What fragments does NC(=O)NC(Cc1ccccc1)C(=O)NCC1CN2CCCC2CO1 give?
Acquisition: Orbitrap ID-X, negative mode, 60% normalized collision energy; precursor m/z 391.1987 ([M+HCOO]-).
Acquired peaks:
(44.9977 100)
(41.9980 6) CNO-
(210.1239 5) C10H16N3O2-
(91.0547 4) C7H7-
(285.1598 2) C17H21N2O2-
